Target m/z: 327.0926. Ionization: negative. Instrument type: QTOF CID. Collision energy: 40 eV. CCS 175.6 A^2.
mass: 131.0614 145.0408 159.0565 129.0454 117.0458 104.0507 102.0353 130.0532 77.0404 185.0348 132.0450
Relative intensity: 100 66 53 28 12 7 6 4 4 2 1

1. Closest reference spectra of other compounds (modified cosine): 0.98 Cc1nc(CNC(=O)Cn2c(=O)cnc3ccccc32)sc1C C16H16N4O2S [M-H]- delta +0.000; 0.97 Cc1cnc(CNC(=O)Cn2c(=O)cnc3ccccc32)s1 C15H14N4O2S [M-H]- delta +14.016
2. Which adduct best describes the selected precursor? [M-H]-
3. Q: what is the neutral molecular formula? C16H16N4O2S
4. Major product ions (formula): 159.0565 C9H7N2O-; 145.0408 C8H5N2O-; 131.0614 C8H7N2-
5. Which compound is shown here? N-[(5-ethyl-1,3-thiazol-2-yl)methyl]-2-(2-oxo-1,2-dihydroquinoxalin-1-yl)acetamide
6. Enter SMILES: CCc1cnc(CNC(=O)Cn2c(=O)cnc3ccccc32)s1
